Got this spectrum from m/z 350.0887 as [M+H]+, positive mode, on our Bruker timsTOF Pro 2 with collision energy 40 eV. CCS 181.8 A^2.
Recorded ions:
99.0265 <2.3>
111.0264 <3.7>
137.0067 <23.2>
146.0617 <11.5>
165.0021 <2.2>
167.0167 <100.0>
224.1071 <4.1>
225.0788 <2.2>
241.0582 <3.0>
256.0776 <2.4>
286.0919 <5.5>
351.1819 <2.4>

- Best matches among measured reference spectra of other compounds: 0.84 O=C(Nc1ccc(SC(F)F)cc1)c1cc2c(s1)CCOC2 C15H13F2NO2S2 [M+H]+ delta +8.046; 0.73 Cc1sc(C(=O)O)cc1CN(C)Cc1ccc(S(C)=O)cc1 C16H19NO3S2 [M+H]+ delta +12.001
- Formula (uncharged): C17H19NO3S2
- What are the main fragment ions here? 167.0167 C8H7O2S+, 146.0617 C9H8NO+, 137.0067 C7H5OS+, 111.0264 C6H7S+
- Number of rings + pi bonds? 9
- Deduced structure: N(C(=O)c1cc2c(s1)CCOC2)c1cccc(CS(C)=O)c1C
